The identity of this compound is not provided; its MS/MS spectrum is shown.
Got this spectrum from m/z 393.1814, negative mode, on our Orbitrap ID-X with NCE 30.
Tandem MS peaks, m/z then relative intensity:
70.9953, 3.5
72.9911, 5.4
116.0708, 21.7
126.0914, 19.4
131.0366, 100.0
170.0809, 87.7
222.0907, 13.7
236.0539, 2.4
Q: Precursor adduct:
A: [M-H]-
Q: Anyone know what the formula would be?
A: C23H26N2O4
Q: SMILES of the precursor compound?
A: CC(C)C(NC(=O)CCn1ccc2cc(OCc3ccccc3)ccc21)C(=O)O
